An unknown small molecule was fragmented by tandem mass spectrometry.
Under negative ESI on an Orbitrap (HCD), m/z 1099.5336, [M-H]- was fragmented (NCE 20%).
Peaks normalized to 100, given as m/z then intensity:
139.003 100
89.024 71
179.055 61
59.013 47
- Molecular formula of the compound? C54H84O23
- Structure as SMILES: CC(=O)OC(C)C(C)C(=O)OCC12C3CC4(C)C(=CCC5C6(C)CCC(OC7OC(C(=O)O)C(OC8OC(CO)C(O)C(O)C8O)C(O)C7OC7OCC(O)C(O)C7O)C(C)(CO)C6CCC54C)C1CC(C)(C)C(O3)C2O
- Proposed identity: Sodium aescinate
